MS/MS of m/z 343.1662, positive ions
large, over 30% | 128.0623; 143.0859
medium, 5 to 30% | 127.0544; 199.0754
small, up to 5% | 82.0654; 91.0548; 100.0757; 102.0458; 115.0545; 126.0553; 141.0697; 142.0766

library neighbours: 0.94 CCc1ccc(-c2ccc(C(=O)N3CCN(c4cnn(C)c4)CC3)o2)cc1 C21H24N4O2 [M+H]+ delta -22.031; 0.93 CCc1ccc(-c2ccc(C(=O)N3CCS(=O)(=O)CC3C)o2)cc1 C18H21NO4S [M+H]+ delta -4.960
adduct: [M+H]+
candidate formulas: C13H28Cl2N4O2 (0.0 ppm), C19H22N2O4 (+2.8 ppm), C14H22F4N2O3 (+6.6 ppm); 57 CHNOPSFCl formulas within 10 ppm
formula: C19H22N2O4
fragments: 199.0754 C13H11O2+; 143.0859 C11H11+; 128.0623 C10H8+
groups: amide; alcohol; benzene ring; piperidine; furan
smiles: CCc1ccc(-c2ccc(C(=O)N3CCCC(O)(C(N)=O)C3)o2)cc1
name: 1-[5-(4-ethylphenyl)furan-2-carbonyl]-3-hydroxypiperidine-3-carboxamide
instrument: Bruker timsTOF Pro 2
collision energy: 60 eV
ccs: 186.1
